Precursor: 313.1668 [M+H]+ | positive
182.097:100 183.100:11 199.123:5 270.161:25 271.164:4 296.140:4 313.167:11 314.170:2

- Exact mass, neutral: 312.1586
- Formula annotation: C17H20N4O2
- SMILES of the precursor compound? Cc1cccc(C(NC(=O)C(C)NC(N)=O)c2ccccn2)c1
- Instrument: Bruker timsTOF Pro 2
- Energy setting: 20 eV
- Collision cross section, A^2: 173.9
